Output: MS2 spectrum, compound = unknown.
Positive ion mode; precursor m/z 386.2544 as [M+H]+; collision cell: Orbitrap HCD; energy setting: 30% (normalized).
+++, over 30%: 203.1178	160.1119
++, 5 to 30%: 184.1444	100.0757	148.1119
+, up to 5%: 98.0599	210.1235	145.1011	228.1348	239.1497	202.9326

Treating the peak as [M+H]+ leaves a neutral of 386.2544 - 1.0073 = 385.2471 Da.
Q: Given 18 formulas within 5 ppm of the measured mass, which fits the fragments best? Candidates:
C16H32ClN9 +0.5 ppm, 82%
C21H31N5O2 -1.7 ppm, 98%
C12H33FN9O2P -2.0 ppm, 62%
Result: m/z 184.1444 explained (C9H18N3O+, C21H31N5O2); not explained (C16H32ClN9).
Record: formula C21H31N5O2; mass accuracy -1.7 ppm; RDBE 9; chosen by fragment support.
Taking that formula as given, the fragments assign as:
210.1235 C10H16N3O2+, loss of C11H16N2
203.1178 C12H15N2O+, loss of C9H17N3O
184.1444 C9H18N3O+, loss of C12H14N2O
160.1119 C11H14N+, loss of C10H18N4O2
148.1119 C10H14N+, loss of C11H18N4O2
100.0757 C5H10NO+, loss of C16H22N4O
98.0599 C5H8NO+, loss of C16H24N4O
Best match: O=C(NCc1ccccc1N1CCCC1)N1CCN(C(=O)N2CCCC2)CC1 [C21H31N5O2]
